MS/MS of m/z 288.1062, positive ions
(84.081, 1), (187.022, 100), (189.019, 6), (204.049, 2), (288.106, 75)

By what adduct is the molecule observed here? [M+H]+. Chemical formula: C16H17NO2S. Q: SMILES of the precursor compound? CC1OCCC1NC(=O)c1cscc1-c1ccccc1. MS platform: Bruker timsTOF Pro 2. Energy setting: 20 eV. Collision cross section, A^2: 160.8.
